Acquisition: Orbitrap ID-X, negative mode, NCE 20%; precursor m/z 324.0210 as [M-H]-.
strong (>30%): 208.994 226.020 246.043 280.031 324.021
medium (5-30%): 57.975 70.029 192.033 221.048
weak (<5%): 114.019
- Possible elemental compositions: C10H16Cl2F3NOS (+0.3 ppm), C8H13Cl2N7OS (+1.1 ppm), C13H12ClN3O3S (-1.6 ppm), C8H15ClF3N3OS2 (-4.4 ppm); 48 CHNOPSFCl formulas within 5 ppm
- Empirical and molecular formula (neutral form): C13H12ClN3O3S
- Give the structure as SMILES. CC(=NNC1=NC(=O)C(CC(=O)O)S1)c1ccc(Cl)cc1
